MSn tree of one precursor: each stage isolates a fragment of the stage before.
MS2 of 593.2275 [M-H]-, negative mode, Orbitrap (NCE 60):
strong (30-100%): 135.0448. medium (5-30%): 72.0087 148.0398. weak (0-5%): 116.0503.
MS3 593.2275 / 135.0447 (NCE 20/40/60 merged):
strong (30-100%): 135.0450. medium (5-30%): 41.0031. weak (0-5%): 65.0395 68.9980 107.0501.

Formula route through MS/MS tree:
C35H33N2O7-, minus C27H26N2O5 gives C8H7O2-
1. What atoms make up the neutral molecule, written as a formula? C35H34N2O7
2. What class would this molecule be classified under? Organic acids and derivatives > Carboxylic acids and derivatives > Amino acids, peptides, and analogues
3. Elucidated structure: C(O)C(NCc1cc(C)c(OCc2cccc(-c3ccc4c(c3)OCCO4)c2C)cc1OCc1cccc(C#N)c1)C(=O)O
